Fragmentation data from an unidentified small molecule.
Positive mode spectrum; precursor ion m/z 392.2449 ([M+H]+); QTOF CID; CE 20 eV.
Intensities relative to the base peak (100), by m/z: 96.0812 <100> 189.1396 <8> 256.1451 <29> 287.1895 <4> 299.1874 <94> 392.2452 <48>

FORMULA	C23H29N5O
SMILES	c1(CCN2CCC(N(C)Cc3cc(=O)n4cccc(C)c4n3)CC2)ccncc1
